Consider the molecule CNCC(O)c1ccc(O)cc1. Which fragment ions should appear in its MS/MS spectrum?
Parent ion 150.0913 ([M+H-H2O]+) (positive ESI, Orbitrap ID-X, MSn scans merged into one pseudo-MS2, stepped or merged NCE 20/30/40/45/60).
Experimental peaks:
91.0541, 1.00 "C7H7+"
107.0491, 0.84 "C7H7O+"
150.0915, 0.81 "C9H12NO+"
135.0679, 0.68 "C8H9NO+"
134.0601, 0.54 "C8H8NO+"
65.0386, 0.43 "C5H5+"
95.0491, 0.21 "C6H7O+"
77.0385, 0.19 "C6H5+"
51.0230, 0.18
119.0491, 0.13 "C8H7O+"
106.0651, 0.10 "C7H8N+"
79.0542, 0.10 "C6H7+"
120.0444, 0.09
42.0338, 0.08 "C2H4N+"
108.0569, 0.08 "C7H8O+"
121.0647, 0.06 "C8H9O+"
63.0229, 0.06 "C5H3+"
55.0179, 0.05 "C3H3O+"
89.0386, 0.05 "C7H5+"
53.0386, 0.05
